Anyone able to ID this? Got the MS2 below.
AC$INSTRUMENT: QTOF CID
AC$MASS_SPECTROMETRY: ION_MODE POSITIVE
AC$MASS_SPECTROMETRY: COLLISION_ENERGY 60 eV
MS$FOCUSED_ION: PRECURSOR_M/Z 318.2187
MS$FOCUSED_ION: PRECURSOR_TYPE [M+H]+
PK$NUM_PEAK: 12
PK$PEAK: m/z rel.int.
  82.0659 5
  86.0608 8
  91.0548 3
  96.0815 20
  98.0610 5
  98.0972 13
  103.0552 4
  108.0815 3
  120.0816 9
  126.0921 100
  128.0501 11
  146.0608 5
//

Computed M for [M+H]+: 318.2187 - 1.0073 = 317.2114
Tolerance 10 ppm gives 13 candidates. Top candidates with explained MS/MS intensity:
C15H28FN3O3 -0.1 ppm, 84%
C16H32NO3P -1.8 ppm, 84%
C18H27N3O2 +3.5 ppm, 100%
C15H31N3O2S -7.2 ppm, 84%
C11H24FN9O +8.3 ppm, 90%
Looks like C18H27N3O2 is the answer: fragments fit, +3.5 ppm, RDBE 7.
Top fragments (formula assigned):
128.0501 C9H6N+, loss of C9H22N2O2
126.0921 C7H12NO+, loss of C11H16N2O
120.0816 C8H10N+, loss of C10H18N2O2
98.0972 C6H12N+, loss of C12H16N2O2
96.0815 C6H10N+, loss of C12H18N2O2
86.0608 C4H8NO+, loss of C14H20N2O
82.0659 C5H8N+, loss of C13H20N2O2
Output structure CN(C)CCc1ccc(NC(=O)C2(N3CCOCC3)CC2)cc1, formula C18H27N3O2.
